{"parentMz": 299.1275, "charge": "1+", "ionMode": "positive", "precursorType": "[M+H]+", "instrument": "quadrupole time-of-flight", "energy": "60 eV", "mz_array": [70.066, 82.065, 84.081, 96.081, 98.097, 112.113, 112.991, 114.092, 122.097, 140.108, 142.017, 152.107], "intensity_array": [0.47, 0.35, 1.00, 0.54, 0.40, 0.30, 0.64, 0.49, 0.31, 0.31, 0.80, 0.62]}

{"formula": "C13H19ClN4O2", "groups": "alcohol; tertiary amine; aniline nitrogen; morpholine; pyrrolidine; pyrimidine; aryl chloride", "smiles": "N(CC1(CO)COCC2CCCN21)c1ncc(Cl)cn1", "name": "[(4R,8aS)-4-{[(5-chloropyrimidin-2-yl)amino]methyl}-hexahydro-1H-pyrrolo[2,1-c][1,4]oxazin-4-yl]methanol"}
